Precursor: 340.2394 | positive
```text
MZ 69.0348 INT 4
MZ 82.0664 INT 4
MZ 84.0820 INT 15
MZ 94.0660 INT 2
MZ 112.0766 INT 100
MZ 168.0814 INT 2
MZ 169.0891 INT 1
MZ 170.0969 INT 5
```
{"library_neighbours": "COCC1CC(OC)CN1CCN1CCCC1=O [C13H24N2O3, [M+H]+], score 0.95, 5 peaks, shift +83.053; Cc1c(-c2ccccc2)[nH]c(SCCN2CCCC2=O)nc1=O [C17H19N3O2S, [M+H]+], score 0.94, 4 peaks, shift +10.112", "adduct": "[M+H]+", "candidate_formulas": "C20H34ClNO (-2.3 ppm), C13H31ClFN7 (+2.3 ppm), C21H29N3O (+3.1 ppm), C14H26FN9 (+7.7 ppm), C15H34ClN3O3 (+9.6 ppm); 16 CHNOPSFCl formulas within 10 ppm", "formula": "C21H29N3O", "fragments": "170.0969 C12H12N+; 112.0766 C6H10NO+; 84.0820 C5H10N+; 82.0664 C5H8N+; 69.0348 C4H5O+", "smiles": "CCc1cccc2c(C3CCN(CCN4CCCC4=O)CC3)c[nH]c12", "instrument": "Bruker timsTOF Pro 2", "collision_energy": "60 eV", "ccs": "192.3"}
